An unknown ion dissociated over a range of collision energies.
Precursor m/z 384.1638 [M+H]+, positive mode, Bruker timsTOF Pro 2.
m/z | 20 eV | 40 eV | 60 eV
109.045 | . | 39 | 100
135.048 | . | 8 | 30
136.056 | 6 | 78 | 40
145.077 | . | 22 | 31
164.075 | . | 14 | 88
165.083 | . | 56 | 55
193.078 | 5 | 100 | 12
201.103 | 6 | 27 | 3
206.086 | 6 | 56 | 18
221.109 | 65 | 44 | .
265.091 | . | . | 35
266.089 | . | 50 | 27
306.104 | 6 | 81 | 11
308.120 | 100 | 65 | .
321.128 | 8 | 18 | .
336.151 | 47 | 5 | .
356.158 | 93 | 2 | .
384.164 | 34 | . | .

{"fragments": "321.128 C19H16FN3O+, 306.104 C18H13FN3O+, 193.078 C10H10FN2O+, 165.083 C9H10FN2+, 145.077 C9H9N2+, 136.056 C8H7FN+, 109.045 C7H6F+", "formula": "C20H19F2N5O", "smiles": "Cc1cc(F)ccc1-n1cc(C(=O)N2CCCN(C)c3ccc(F)cc32)nn1"}
